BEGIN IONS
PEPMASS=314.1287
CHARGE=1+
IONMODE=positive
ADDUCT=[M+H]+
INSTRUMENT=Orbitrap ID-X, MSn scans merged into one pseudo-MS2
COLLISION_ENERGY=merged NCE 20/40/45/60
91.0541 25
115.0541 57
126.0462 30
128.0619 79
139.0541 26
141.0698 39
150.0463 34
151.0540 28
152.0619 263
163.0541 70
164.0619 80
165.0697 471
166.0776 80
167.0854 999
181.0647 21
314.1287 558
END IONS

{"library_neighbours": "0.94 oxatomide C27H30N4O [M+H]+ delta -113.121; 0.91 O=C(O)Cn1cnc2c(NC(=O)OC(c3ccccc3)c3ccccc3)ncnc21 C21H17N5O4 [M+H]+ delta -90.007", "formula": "C20H15N3O", "smiles": "O=C(Cn1nnc2ccccc21)c1ccc(-c2ccccc2)cc1"}
